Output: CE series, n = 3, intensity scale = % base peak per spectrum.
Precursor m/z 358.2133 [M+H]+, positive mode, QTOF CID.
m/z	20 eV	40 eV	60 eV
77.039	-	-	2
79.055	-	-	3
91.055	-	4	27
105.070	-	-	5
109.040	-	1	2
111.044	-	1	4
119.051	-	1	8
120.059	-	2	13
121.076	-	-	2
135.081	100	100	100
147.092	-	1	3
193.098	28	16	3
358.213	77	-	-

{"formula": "C20H27N3O3", "smiles": "COc1ccc(CN(C)C(=O)C2CCCOC2c2nccn2C)cc1C", "name": "(2R,3R)-N-[(4-methoxy-3-methylphenyl)methyl]-N-methyl-2-(1-methyl-1H-imidazol-2-yl)oxane-3-carboxamide"}
